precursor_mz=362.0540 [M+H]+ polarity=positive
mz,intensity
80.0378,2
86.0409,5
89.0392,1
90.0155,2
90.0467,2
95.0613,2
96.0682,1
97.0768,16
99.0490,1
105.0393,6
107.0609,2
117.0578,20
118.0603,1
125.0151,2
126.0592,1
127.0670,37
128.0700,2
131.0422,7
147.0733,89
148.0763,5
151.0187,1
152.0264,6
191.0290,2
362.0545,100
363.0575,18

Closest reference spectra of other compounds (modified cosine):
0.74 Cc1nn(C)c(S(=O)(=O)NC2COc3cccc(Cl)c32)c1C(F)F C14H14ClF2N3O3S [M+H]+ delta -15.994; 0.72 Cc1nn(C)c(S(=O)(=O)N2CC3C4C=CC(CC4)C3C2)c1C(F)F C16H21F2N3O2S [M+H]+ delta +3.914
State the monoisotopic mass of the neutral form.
361.0463
Which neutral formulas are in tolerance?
C15H18ClFNO2PS (-0.3 ppm), C14H14ClF2N3O2S (+1.1 ppm), C9H9ClF5N7O (-2.8 ppm), C11H14F3NO7S (+6.7 ppm), C20H12ClN3S (+7.4 ppm); 134 CHNOPSFCl formulas within 10 ppm
Provide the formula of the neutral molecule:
C14H14ClF2N3O2S
Give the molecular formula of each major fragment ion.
152.0264 C8H7ClN+, 147.0733 C6H9F2N2+, 131.0422 C5H5F2N2+, 127.0670 C6H8FN2+, 117.0578 C8H7N+, 97.0768 C5H9N2+
double_bond_equivalents:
8
Which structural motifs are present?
sulfonamide, benzene ring, pyrazole, aryl chloride
What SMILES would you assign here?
Cc1nn(C)c(S(=O)(=O)N2Cc3cccc(Cl)c3C2)c1C(F)F
Name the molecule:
4-chloro-2-{[4-(difluoromethyl)-1,3-dimethyl-1H-pyrazol-5-yl]sulfonyl}-2,3-dihydro-1H-isoindole
Instrument:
Bruker timsTOF Pro 2
Energy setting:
20/40/60 eV combined
Collision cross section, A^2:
175.9
